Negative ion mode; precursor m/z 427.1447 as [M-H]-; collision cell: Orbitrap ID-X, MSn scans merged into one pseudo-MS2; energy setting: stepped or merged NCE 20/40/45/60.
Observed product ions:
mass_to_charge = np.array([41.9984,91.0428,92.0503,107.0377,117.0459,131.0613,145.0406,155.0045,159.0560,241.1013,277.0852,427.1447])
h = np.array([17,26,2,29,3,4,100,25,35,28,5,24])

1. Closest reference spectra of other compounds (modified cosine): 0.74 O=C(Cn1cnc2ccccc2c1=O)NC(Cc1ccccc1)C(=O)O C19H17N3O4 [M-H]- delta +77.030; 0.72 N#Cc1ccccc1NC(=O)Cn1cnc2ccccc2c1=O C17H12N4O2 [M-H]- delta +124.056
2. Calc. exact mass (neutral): 428.1518
3. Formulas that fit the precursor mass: C13H26ClFN8O3S (-0.3 ppm), C21H24N4O4S (+0.4 ppm), C15H26F2N4O6S (-5.0 ppm); 101 CHNOPSFCl formulas within 5 ppm
4. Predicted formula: C21H24N4O4S
5. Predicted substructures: amide, sulfonamide, benzene ring, pyrimidine
6. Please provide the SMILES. CCCCN(C)S(=O)(=O)c1ccc(NC(=O)Cn2cnc3ccccc3c2=O)cc1
